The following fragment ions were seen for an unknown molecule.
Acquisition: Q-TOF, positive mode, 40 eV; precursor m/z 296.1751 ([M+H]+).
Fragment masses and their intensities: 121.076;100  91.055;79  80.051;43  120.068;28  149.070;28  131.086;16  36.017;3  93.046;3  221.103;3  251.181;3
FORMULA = C18H21N3O
SMILES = Cn1ncc(C(=O)NCC2CC2c2ccccc2)c1C1CC1
